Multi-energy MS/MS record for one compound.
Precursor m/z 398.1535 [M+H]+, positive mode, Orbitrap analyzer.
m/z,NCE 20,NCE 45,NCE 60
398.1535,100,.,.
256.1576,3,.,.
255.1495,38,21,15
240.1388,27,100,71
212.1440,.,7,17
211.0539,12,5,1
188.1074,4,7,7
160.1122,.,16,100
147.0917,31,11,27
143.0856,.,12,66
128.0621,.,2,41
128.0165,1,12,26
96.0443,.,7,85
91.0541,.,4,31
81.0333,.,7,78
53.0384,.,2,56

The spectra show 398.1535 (C21H24N3O3S+) as the strongest signal at low energy, with 160.1122 (C11H14N+) taking its place at high energy.
Formula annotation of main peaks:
255.1495 C16H19N2O+, 240.1388 C16H18NO+, 212.1440 C15H18N+, 211.0539 C9H11N2O2S+, 160.1122 C11H14N+, 147.0917 C9H11N2+, 53.0384 C4H5+
Suggest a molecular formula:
C21H23N3O3S
Q: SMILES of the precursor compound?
CC(C)c1oc(C2CCCN2S(=O)(=O)c2ccccn2)nc1-c1ccccc1
